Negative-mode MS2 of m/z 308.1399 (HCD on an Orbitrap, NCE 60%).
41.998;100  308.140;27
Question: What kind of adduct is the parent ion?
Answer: [M-H]-
Question: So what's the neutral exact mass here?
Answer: 309.1477
Question: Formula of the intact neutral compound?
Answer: C18H19N3O2
Question: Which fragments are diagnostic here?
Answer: 41.998 = cyanate
Question: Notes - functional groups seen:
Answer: amide; benzene ring; pyridine; piperidine
Question: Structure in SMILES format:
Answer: O=C(Nc1cccc(C(=O)N2CCCCC2)c1)c1ccncc1
